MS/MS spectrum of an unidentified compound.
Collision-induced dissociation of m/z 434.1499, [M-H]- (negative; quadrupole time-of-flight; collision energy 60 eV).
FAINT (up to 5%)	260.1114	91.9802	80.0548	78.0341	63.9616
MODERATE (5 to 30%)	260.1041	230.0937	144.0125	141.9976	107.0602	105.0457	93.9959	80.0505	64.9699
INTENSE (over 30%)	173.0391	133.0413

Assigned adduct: [M-H]-. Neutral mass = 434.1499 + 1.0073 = 435.1572 Da.
10 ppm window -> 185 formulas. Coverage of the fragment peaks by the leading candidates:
C17H27F2N5O2S2 -0.6 ppm, 100%
C14H26ClN9O3S +0.9 ppm, 100%
C19H25N5O5S -1.1 ppm, 100%
C13H26N9O4PS +1.3 ppm, 100%
Tied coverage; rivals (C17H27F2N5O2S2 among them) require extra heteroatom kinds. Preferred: C19H25N5O5S, -1.1 ppm, RDBE 10.
The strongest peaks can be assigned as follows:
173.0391 C6H9N2O2S-, loss of C13H15N3O3
144.0125 C5H6NO2S-, loss of C14H18N4O3
141.9976 C5H4NO2S-, loss of C14H20N4O3
133.0413 C7H5N2O-, loss of C12H19N3O4S
105.0457 C6H5N2-, loss of C13H19N3O5S
93.9959 CH4NO2S-, loss of C18H20N4O3
80.0505 C5H6N-, loss of C14H18N4O5S
Matched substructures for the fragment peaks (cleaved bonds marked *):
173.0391 *c1cc(S(=O)(=O)NC)cn1C
144.0125 *c1cc(S(*)(=O)=O)cn1C
141.9976 *c1cc(S(*)(=O)=O)cn1C
105.0457 *Nc1ccc(N*)cc1
Assigned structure CNS(=O)(=O)c1cc(C(=O)Nc2ccc(NC(=O)CN3CCOCC3)cc2)n(C)c1; molecular formula C19H25N5O5S.
